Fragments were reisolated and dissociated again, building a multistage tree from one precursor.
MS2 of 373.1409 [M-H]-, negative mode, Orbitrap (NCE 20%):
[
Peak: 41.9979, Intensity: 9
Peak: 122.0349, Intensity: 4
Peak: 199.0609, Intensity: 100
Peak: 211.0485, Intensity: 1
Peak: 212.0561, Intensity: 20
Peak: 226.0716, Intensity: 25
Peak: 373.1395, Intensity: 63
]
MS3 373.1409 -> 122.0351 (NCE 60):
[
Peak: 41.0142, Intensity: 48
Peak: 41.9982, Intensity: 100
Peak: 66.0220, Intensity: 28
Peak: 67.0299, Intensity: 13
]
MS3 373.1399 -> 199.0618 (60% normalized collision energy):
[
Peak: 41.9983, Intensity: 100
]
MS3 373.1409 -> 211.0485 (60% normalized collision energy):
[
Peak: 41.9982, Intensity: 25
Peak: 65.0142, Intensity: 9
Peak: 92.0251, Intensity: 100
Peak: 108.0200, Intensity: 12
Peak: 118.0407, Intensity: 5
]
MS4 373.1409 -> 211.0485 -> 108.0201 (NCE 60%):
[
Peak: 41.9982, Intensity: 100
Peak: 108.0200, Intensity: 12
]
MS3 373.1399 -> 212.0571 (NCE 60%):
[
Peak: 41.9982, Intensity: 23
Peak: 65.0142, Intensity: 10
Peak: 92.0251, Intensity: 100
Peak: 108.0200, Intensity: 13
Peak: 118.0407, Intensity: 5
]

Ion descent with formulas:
C20H17N6O2- -(C15H13N3O)-> C5H4N3O-
C20H17N6O2- -(C10H12NO)-> C10H5N5O-
C20H17N6O2- -(C10H11NO)-> C10H6N5O-
{"formula": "C20H18N6O2", "smiles": "n1ccc(-c2nc(-c3cn(CC(=O)Nc4cc(C)ccc4C)cn3)no2)cc1"}
